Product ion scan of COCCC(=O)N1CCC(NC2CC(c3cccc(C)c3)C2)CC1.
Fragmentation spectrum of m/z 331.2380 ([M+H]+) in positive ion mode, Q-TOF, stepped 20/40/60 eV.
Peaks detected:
      m/z     I [%]     label
  77.0394         2     C6H5+
  84.0816        25   C5H10N+
  91.0550         8     C7H7+
 103.0550         3     C8H7+
 105.0705        28     C8H9+
 115.0548         9     C9H7+
 116.0633         3     C9H8+
 117.0704        12     C9H9+
 128.0626         6    C10H8+
 129.0703        11    C10H9+
 130.0782        22   C10H10+
 138.0919         5  C8H12NO+
 143.0862         5   C11H11+
 145.1016        49   C11H13+
 170.1180         8 C9H16NO2+
 187.1447         8 C9H19N2O2+
 248.1652         3
 299.2127         8 C19H27N2O+
 331.2390       100 C20H31N2O2+
Ion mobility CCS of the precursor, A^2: 181.2
